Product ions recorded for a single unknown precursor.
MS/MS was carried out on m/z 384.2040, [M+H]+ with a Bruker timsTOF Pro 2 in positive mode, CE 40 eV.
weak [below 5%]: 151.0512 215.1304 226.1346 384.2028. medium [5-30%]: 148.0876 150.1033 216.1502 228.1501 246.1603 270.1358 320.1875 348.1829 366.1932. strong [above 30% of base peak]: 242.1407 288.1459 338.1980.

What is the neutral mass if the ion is [M+H]+? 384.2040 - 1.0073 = 383.1967 Da.
10 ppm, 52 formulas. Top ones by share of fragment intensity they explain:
C18H30N3O4P -1.7 ppm, 98%
C11H27FN9O3P +2.3 ppm, 97%
C20H25N5O3 +2.6 ppm, 98%
Result: C20H25N5O3 (+2.6 ppm, RDBE 11). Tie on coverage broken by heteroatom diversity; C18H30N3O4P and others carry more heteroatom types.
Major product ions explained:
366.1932 C20H24N5O2+, loss of water (H2O)
338.1980 C19H24N5O+, loss of formic acid (or H2O + CO) (CH2O2)
288.1459 C14H18N5O2+, loss of C6H8O
270.1358 C14H16N5O+, loss of C6H10O2
242.1407 C13H16N5+, loss of C7H10O3
228.1501 C14H18N3+, loss of C6H8N2O3
216.1502 C13H18N3+, loss of C7H8N2O3
It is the C20H25N5O3 compound drawn as O=C(O)c1cccc(N2CCCC(c3n[nH]cc3NC(=O)C3CCCC3)C2)n1.
